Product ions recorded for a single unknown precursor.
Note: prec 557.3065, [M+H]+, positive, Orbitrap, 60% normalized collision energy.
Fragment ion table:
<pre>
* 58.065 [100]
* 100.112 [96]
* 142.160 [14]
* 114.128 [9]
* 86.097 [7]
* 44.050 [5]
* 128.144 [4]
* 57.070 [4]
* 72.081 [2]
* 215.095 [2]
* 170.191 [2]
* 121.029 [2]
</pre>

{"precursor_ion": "C31H45N2O5S+", "fragments": "142.160 C9H20N+, 128.144 C8H18N+, 114.128 C7H16N+, 100.112 C6H14N+, 86.097 C5H12N+, 57.070 C4H9+", "diagnostic_ions": "57.070 = butyl cation", "formula": "C31H44N2O5S", "rdbe": "11", "class": "Organooxygen compounds / Carbonyl compounds", "smiles": "C(CCC)c1oc2ccc(NS(C)(=O)=O)cc2c1C(=O)c1ccc(OCCCN(CCCC)CCCC)cc1", "name": "Dronedarone"}
